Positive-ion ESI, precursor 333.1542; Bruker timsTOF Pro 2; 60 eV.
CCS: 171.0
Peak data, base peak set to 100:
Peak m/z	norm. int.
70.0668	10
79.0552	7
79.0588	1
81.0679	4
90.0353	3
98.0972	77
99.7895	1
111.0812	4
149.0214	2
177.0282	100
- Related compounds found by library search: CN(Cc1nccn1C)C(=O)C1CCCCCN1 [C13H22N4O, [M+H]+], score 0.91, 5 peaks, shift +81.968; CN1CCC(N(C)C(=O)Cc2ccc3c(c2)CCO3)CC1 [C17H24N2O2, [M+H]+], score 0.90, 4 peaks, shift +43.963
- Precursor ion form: [M+H]+
- Formula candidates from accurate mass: C10H25ClN4O6 (+2.0 ppm), C14H19F3N4O2 (+2.7 ppm), C12H16N10O2 (+3.5 ppm); 49 CHNOPSFCl formulas within 10 ppm
- Which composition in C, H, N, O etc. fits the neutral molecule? C14H19F3N4O2
- Parent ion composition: C14H20F3N4O2+
- Candidate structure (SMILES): n1c(C(=O)NC2CCCN(C(C)=O)CC2)cc(C(F)(F)F)n1C
